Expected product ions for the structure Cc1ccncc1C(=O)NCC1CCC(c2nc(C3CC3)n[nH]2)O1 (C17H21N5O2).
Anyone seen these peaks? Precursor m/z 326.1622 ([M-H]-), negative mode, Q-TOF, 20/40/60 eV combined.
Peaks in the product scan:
92.0498	0.03 C6H6N-
134.0721	0.03 C7H8N3-
135.0559	0.03 C7H7N2O-
136.0511	0.03 C6H6N3O-
147.0797	0.03
148.0880	0.76 C8H10N3-
177.0669	0.21 C9H9N2O2-
308.1512	0.09 C17H18N5O-
326.1627	1.00 C17H20N5O2-
CCS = 178.7
